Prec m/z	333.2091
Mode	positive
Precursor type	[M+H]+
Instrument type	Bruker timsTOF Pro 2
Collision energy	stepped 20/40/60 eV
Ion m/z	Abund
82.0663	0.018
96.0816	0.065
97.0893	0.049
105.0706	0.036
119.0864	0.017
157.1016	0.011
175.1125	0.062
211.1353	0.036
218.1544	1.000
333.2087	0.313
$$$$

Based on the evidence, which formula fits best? C18H25FN4O
Tentative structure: Cc1cccc(C)c1OC1CCN(Cc2ncnn2CCF)CC1
What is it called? 4-(2,6-dimethylphenoxy)-1-{[1-(2-fluoroethyl)-1H-1,2,4-triazol-5-yl]methyl}piperidine
